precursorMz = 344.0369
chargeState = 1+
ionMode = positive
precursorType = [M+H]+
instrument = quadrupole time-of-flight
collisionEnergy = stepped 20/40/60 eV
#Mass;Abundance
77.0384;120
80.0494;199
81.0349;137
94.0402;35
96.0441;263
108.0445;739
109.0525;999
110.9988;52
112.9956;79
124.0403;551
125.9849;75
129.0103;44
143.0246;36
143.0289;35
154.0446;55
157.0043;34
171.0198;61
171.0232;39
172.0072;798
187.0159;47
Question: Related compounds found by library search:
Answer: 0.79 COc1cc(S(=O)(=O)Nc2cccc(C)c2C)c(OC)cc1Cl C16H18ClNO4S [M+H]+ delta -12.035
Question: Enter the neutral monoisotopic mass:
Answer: 343.0281
Question: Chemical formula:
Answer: C14H14ClNO5S
Question: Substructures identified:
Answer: phenol, methoxy, aniline nitrogen, sulfonamide, benzene ring, aryl chloride
Question: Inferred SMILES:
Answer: COc1cc(S(=O)(=O)Nc2cccc(O)c2)c(OC)cc1Cl
